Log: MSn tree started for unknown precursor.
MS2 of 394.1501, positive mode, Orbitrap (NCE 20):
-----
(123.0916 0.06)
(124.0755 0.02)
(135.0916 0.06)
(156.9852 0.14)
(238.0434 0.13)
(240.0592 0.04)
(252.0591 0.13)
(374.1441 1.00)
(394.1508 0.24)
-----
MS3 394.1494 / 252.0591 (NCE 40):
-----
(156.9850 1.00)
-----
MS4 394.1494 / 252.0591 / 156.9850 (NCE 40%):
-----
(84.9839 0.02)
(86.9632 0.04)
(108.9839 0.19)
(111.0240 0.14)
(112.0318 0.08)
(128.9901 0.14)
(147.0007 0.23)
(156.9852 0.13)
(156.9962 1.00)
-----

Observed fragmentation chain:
C20H23ClF2N3O+, minus C7H11FN2 gives C13H12ClFNO+, minus C6H9N gives C7H3ClFO+
ADDUCT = [M+H]+
FORMULA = C20H22ClF2N3O
SMILES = Cc1ccc(CNCC2(F)CCN(C(=O)c3ccc(F)c(Cl)c3)CC2)nc1
NAME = Befiradol
